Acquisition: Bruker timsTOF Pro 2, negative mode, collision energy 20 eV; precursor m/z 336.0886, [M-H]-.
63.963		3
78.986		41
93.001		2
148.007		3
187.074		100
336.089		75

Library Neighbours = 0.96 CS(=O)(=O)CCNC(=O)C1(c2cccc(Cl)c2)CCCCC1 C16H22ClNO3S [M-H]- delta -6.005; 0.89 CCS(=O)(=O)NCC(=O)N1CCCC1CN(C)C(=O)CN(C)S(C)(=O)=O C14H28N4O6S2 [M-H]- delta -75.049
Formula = C14H18F3NO3S
Precursor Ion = C14H17F3NO3S-
Groups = amide, sulfone, benzene ring, trifluoromethyl
Smiles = CC(C)(C(=O)NCCS(C)(=O)=O)c1cccc(C(F)(F)F)c1
Name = N-(2-methanesulfonylethyl)-2-methyl-2-[3-(trifluoromethyl)phenyl]propanamide
